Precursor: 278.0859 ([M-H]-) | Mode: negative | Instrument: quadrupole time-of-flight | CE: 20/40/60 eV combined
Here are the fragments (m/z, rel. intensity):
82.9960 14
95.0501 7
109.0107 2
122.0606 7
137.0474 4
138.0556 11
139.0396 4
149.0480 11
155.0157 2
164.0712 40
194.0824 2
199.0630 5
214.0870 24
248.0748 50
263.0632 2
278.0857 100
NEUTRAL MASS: 279.0929
FORMULA: C14H17NO3S
FRAGMENTS: 248.0748 C13H14NO2S-, 164.0712 C9H10NO2-, 149.0480 C8H7NO2-, 138.0556 C7H8NO2-, 82.9960 C4H3S-
SMILES: Cc1cc(C(=O)NC(CCO)c2cccs2)c(C)o1
